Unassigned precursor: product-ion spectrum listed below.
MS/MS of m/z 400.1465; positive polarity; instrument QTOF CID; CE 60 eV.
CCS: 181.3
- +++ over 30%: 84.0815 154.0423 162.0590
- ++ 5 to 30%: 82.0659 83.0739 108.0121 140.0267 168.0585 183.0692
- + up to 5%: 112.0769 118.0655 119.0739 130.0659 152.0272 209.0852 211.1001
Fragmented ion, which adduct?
[M+H]+
Monoisotopic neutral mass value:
399.1383
Ion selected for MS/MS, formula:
C18H27ClN3O3S+
Give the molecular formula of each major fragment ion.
162.0590 C6H12NO2S+, 154.0423 C8H9ClN+, 140.0267 C7H7ClN+, 108.0121 C2H6NO2S+, 84.0815 C5H10N+
Calculated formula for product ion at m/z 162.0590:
C6H12NO2S+
Product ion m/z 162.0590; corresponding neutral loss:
C12H15ClN2O
Notable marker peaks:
84.0815 = tetrahydropyridinium (piperidine type)
Formula:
C18H26ClN3O3S
RDB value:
7
Groups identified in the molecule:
amide; aniline nitrogen; sulfonamide; benzene ring; piperidine; aryl chloride
What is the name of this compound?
1-(2-chlorophenyl)-4-(1-methanesulfonylpiperidine-4-carbonyl)-1,4-diazepane
In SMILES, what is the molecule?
CS(=O)(=O)N1CCC(C(=O)N2CCCN(c3ccccc3Cl)CC2)CC1
